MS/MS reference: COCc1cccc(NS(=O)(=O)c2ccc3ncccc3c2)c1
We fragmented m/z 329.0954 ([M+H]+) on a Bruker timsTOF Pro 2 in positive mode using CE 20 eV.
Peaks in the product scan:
129.058:3 206.098:3 216.082:2 232.100:3 233.108:43 297.070:100 329.096:13
Ion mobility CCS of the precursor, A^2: 174.8
